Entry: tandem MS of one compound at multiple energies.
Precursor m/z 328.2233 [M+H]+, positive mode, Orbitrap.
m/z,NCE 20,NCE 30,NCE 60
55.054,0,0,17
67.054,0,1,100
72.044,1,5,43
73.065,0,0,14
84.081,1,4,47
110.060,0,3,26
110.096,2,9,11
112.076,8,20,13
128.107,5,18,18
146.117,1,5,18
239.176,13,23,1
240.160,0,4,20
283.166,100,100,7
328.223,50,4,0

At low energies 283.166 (C14H23N2O4+) dominates the spectrum; 67.054 (C5H7+) does so at high energies.
{"fragments": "283.166 C14H23N2O4+; 240.160 C13H22NO3+; 239.176 C13H23N2O2+; 146.117 C7H16NO2+; 128.107 C7H14NO+; 112.076 C6H10NO+; 110.096 C7H12N+; 110.060 C6H8NO+", "formula": "C16H29N3O4", "smiles": "CN(C)C(=O)N1CCC(C(=O)N2CC(CO)OC(C)(C)C2)CC1"}
